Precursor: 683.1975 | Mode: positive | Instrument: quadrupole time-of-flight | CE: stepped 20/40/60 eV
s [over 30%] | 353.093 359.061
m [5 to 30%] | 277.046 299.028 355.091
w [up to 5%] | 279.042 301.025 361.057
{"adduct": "[2M+Na]+", "formula": "C17H18N2O3S"}
